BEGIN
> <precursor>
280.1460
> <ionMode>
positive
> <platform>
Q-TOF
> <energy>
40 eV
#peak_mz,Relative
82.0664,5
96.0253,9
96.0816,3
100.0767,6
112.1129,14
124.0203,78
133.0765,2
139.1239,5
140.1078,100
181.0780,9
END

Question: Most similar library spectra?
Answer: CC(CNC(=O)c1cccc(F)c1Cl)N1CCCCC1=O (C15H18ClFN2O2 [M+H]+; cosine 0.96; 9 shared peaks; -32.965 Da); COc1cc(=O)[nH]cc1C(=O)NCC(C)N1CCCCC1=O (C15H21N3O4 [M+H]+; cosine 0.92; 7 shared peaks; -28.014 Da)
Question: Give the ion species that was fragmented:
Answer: [M+H]+
Question: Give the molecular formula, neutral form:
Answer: C14H18FN3O2
Question: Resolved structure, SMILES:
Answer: CC(CNC(=O)c1ccncc1F)N1CCCCC1=O
